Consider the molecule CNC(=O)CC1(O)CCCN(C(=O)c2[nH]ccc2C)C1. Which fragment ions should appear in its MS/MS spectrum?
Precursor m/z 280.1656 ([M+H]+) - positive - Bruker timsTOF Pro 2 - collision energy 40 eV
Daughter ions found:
81.0702   3 C6H9+, 82.0650   11 C5H8N+, 96.0807   100 C6H10N+, 108.0449   11 C6H6NO+, 124.0756   13 C7H10NO+, 126.0915   9 C7H12NO+, 138.0914   8 C8H12NO+, 142.0868   4 C7H12NO2+, 155.1184   39 C8H15N2O+, 173.1285   17 C8H17N2O2+
